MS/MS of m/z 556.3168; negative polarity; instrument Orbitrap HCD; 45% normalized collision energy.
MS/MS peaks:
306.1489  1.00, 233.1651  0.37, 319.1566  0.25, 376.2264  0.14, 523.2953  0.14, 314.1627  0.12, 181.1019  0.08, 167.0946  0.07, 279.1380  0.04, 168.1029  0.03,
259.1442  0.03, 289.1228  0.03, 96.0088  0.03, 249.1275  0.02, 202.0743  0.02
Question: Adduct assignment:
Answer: [M-H]-
Question: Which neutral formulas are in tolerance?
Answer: C23H45F2N5O8 (+0.8 ppm), C27H54ClFNO3PS (+1.1 ppm), C34H43N3O4 (-2.3 ppm); 90 CHNOPSFCl formulas within 5 ppm
Question: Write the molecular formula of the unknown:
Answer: C34H43N3O4
Question: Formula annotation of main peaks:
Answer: 376.2264 C25H30NO2-; 306.1489 C20H20NO2-; 233.1651 C14H21N2O-
Question: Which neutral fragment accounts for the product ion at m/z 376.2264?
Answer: C9H12N2O2
Question: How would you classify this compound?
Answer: Carboxylic acids and derivatives / Amino acids, peptides, and analogues
Question: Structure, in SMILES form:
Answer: c1cccc(-c2ccc(CCCC(CC(=O)NO)C(=O)NC(C(=O)NC(C)c3ccccc3)C(C)(C)C)cc2C)c1
